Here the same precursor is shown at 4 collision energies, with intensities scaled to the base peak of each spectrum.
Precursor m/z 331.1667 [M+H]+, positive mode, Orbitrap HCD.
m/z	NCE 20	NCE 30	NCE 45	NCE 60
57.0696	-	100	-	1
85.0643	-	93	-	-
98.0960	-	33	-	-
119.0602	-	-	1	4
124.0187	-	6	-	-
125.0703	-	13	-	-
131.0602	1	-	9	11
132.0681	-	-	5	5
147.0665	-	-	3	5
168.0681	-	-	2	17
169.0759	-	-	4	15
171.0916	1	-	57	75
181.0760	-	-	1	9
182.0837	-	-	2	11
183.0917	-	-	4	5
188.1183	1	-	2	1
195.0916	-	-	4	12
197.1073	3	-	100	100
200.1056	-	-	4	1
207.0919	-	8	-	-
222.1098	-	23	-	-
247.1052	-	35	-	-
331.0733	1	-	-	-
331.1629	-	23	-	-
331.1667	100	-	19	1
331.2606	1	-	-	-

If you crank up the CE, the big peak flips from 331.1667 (C19H19N6+) to 197.1073 (C13H13N2+).
Fragments	197.1073 C13H13N2+; 195.0916 C13H11N2+; 182.0837 C12H10N2+; 171.0916 C11H11N2+; 169.0759 C11H9N2+; 168.0681 C11H8N2+; 131.0602 C8H7N2+; 57.0696 C4H9+
Formula	C19H18N6
Smiles	c1cnc2nc(C3CCN(c4nccn5nccc45)CC3)ccc2c1
